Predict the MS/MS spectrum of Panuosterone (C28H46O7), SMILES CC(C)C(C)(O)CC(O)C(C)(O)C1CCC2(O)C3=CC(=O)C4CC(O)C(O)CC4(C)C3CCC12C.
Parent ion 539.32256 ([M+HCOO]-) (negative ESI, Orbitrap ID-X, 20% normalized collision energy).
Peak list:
> 44.99789: 33
> 87.04479: 100
> 319.19006: 35
> 493.31508: 98
> 539.32247: 26
